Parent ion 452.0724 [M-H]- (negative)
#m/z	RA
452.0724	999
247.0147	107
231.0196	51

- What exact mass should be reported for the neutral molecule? 453.0793
- Molecular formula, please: C20H18F3N3O2S2
- Structure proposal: c1cccc(C2=CCN(S(=O)(=O)c3cc(-c4cc(C(F)(F)F)[nH]n4)sc3C)CC2)c1
- Instrument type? Orbitrap ID-X
- Collision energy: 20% (normalized)
